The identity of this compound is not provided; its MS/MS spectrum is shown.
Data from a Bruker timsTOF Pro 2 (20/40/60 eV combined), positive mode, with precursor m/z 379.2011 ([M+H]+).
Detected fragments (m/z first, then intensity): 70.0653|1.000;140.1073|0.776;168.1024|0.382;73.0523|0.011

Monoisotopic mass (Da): 378.1943
Interpreted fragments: 168.1024 C9H14NO2+; 140.1073 C8H14NO+; 70.0653 C4H8N+
Write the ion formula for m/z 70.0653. C4H8N+
Precursor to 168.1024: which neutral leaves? C14H13NO
Molecular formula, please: C23H26N2O3
SMILES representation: CCCC(=O)N1CCCC1C(=O)Nc1cccc(-c2ccc3c(c2)CCO3)c1
